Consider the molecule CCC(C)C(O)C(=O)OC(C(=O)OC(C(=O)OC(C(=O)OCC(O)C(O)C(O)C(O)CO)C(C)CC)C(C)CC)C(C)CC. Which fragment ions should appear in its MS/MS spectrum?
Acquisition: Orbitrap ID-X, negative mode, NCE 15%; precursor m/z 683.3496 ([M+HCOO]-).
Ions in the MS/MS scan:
strong (30-100%) | 181.0716 [C6H13O6-]
medium (5-30%) | 131.0712 [C6H11O3-] / 245.1388 [C12H21O5-] / 359.2063 [C18H31O7-] / 473.2762 [C24H41O9-]
